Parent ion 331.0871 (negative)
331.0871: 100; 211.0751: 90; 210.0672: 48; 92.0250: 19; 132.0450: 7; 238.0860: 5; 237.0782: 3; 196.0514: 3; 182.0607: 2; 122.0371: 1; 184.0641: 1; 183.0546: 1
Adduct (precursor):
[M-H]-
Neutral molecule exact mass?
332.0943
Which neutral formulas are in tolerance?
C15H16N4O3S (+0.2 ppm), C23H12N2O (-1.8 ppm), C12H17FN4O4S (-3.2 ppm); 41 CHNOPSFCl formulas within 5 ppm
Assigned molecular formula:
C15H16N4O3S
Precursor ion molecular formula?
C15H15N4O3S-
Structure, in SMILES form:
c1cc(OCC)c(C)cc1S(=O)(=O)Nc1cnc2ccnn2c1
Instrument:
Orbitrap ID-X
Collision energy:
merged NCE 20/45/60
